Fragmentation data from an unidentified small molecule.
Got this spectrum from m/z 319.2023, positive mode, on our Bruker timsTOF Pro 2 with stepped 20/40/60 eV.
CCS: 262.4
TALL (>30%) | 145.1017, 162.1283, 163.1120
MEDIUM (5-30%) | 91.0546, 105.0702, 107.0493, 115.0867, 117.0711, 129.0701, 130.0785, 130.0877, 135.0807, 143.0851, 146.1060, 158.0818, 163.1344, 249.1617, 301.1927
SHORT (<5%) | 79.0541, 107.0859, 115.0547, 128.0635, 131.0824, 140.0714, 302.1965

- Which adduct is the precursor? [M+H]+
- State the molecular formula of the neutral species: C18H26N2O3
- Structure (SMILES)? N(C(=O)C(CO)NC(=O)C(C)C)C1CC(c2ccccc2C)C1
